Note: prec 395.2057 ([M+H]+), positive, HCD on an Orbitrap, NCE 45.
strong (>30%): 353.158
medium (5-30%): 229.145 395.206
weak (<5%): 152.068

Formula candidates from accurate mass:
C12H27ClF4N8 (+0.2 ppm), C20H25F3N4O (+1.0 ppm), C14H27F5N4O3 (-4.8 ppm), C17H26N6O5 (+5.0 ppm); 40 CHNOPSFCl formulas within 5 ppm
Give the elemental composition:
C20H25F3N4O
Annotate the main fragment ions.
353.158 C17H20F3N4O+; 229.145 C13H17N4+
Suggested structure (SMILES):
CC(C)n1c(N2CC3CN(C(=O)CCC(F)(F)F)CC3C2)nc2ccccc21
